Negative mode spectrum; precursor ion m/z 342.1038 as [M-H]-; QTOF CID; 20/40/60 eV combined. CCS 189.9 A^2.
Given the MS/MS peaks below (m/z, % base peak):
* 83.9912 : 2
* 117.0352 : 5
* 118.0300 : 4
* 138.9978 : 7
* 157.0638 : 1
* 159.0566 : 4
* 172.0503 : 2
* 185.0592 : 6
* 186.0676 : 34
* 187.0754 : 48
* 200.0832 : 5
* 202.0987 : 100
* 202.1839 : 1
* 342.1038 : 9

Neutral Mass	343.1103
Precursor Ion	C16H16N5O2S-
Fragments	202.0987 C11H12N3O-, 200.0832 C11H10N3O-, 186.0676 C10H8N3O-, 138.9978 C5H3N2OS-
Formula	C16H17N5O2S
Rdbe	11
Groups	methoxy, urea, benzene ring, pyrazole, thiazole
Smiles	c1(OC)cccc(-c2cc(NC(=O)NCc3nccs3)n(C)n2)c1
